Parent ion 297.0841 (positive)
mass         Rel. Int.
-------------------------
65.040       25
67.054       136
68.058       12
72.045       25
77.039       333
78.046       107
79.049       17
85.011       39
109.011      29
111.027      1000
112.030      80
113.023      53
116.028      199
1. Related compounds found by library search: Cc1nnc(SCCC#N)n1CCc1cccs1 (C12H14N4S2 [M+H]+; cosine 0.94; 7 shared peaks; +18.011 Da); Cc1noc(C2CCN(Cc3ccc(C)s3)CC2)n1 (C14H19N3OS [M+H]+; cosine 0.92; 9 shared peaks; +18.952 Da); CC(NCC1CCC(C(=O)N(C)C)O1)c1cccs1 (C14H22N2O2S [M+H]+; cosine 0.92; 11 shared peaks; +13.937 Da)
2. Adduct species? [M+H]+
3. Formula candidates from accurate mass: C8H13FN4O7 (0.0 ppm), C12H16N4OS2 (+0.9 ppm), C9H14F2N4O3S (+4.6 ppm), C10H13N6O3P (-6.3 ppm), C13H19Cl2FO2 (+7.5 ppm); 53 CHNOPSFCl formulas within 10 ppm
4. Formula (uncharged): C12H16N4OS2
5. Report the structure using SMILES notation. Cc1nnc(SCCC(N)=O)n1CCc1cccs1
6. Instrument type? Bruker timsTOF Pro 2
7. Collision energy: 60 eV
8. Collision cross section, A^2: 158.9
